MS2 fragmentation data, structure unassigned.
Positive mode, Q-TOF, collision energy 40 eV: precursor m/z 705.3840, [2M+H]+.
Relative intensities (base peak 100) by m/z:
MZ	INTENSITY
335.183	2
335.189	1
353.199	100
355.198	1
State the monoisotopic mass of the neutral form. 352.1899. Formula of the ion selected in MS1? C40H49N8O4+. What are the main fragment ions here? 353.199 C20H25N4O2+. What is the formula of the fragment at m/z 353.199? C20H25N4O2+. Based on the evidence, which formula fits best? C20H24N4O2. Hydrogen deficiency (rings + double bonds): 11. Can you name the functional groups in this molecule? amide; benzene ring; pyrazole. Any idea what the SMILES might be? O=C(Nc1cc2n(n1)CCC2)c1cccc(NC(=O)C2CCCCC2)c1.
